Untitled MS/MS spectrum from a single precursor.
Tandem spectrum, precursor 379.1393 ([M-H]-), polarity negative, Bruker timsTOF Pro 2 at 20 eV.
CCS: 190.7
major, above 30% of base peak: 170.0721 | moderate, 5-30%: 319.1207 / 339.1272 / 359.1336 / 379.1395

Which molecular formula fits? C18H19F3N4O2
List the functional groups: urea, benzene ring, pyrimidine, trifluoromethyl
Best-matching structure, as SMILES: O=C(Nc1cnc(-c2ccccc2)nc1)NC(CC1CCCO1)C(F)(F)F
